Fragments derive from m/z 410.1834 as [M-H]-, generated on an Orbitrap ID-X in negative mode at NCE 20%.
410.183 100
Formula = C21H25N5O4
